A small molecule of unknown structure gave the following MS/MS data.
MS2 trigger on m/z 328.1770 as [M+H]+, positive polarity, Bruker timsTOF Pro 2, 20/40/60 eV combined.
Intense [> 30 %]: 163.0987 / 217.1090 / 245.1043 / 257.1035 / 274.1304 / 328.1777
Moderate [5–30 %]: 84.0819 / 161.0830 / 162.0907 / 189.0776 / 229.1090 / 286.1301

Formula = C17H21N5O2
Smiles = Cc1nn(C)c2ncc(NC(=O)C3CC(=O)N(CC4CC4)C3)cc12
